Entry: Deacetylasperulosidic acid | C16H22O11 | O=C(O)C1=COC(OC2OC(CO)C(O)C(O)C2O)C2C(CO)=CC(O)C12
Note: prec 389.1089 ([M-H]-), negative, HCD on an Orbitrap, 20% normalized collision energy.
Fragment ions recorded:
Peak m/z: 389.108; 183.066; 209.045; 165.055; 89.024; 227.056; 137.060; 119.034; 101.024; 179.056; 139.040; 71.013; 113.024; 99.045
intensity: 100; 30; 27; 21; 20; 18; 18; 13; 9; 8; 7; 5; 4; 4
assignment: C16H21O11-; C9H11O4-; C10H9O5-; C9H9O3-; C3H5O3-; C10H11O6-; C8H9O2-; C4H7O4-; C4H5O3-; C6H11O6-; C7H7O3-; C3H3O2-; C5H5O3-; C5H7O2-
